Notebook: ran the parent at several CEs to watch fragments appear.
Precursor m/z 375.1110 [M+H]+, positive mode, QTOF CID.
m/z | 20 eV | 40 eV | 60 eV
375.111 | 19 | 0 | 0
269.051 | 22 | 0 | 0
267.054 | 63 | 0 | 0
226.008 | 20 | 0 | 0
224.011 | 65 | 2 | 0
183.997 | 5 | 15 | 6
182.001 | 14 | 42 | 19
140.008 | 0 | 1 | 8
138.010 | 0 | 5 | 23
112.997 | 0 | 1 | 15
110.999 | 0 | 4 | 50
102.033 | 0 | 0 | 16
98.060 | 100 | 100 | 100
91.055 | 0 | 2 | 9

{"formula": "C19H19ClN2O4", "smiles": "Cc1ccc(OCCNC(=O)CCn2c(=O)oc3cc(Cl)ccc32)cc1"}
